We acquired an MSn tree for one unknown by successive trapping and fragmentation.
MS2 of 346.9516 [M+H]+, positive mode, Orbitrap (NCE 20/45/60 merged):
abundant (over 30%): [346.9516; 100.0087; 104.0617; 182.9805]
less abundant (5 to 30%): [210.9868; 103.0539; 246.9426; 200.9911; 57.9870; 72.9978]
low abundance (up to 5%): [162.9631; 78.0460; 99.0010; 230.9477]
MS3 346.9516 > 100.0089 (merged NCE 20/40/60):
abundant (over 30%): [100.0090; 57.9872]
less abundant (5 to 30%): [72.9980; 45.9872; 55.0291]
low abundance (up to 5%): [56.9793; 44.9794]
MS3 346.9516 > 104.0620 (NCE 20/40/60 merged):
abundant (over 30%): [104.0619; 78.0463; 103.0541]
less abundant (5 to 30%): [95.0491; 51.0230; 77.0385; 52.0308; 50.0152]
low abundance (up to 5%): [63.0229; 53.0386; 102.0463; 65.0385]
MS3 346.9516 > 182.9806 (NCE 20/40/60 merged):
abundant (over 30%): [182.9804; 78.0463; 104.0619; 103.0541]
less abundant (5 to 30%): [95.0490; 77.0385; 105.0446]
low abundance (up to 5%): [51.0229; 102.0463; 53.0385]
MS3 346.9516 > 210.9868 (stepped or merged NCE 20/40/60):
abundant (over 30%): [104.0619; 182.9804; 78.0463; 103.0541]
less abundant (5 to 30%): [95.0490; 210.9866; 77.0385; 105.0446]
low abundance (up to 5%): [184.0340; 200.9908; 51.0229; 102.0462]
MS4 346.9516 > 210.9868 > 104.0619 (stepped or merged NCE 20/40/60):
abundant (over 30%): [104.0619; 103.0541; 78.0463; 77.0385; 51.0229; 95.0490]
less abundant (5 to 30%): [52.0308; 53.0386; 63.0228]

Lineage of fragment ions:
C11H12BrN2O2S2+ -(C8H8BrO2S)-> C3H4N2S+
C11H12BrN2O2S2+ -(C3H4BrN2O2S2)-> C8H8+
C11H12BrN2O2S2+ -(C3H4N2O2S2)-> C8H8Br+
{"formula": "C11H11BrN2O2S2", "smiles": "Cc1cc(S(=O)(=O)Nc2nccs2)c(C)cc1Br"}
